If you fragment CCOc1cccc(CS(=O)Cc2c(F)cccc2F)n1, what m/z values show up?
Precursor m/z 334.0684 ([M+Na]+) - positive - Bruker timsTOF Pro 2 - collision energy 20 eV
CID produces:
Large (> 30 %) at m/z 207.032; 123.056.
Medium (5–30 %) at m/z 334.068; 209.030; 159.066; 124.052.
Small (≤ 5 %) at m/z 209.043; 209.026; 209.023; 208.030; 125.065.
